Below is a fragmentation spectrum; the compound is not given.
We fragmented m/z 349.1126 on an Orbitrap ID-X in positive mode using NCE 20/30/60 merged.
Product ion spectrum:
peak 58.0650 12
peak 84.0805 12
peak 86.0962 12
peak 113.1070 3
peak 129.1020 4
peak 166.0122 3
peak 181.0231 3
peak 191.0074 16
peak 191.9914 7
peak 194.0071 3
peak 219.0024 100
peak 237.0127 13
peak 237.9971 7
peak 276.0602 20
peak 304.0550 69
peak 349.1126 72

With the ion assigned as [M+H]+, the free molecule has mass 349.1126 - 1.0073 = 348.1053.
49 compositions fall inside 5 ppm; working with C16H17FN4O2S (-0.9 ppm; RDBE 10).
Peak-by-peak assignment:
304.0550 C14H11FN3O2S+, loss of dimethylamine or ethylamine (C2H7N)
276.0602 C13H11FN3OS+, loss of C3H7NO
219.0024 C10H4FN2OS+, loss of C6H14N2O
191.0074 C9H4FN2S+, loss of C7H14N2O2
84.0805 C5H10N+, loss of C11H8FN3O2S
Substructure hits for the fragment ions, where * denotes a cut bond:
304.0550 *CCCN(C(=O)c1ccno1)c1nc2ccc(F)cc2s1
219.0024 *CCN(C(*)=O)c1nc2ccc(F)cc2s1
191.0074 *CCN(*)c1nc2ccc(F)cc2s1
84.0805 *CCCN(C)C
Answer: C16H17FN4O2S, CN(C)CCCN(C(=O)c1ccno1)c1nc2ccc(F)cc2s1
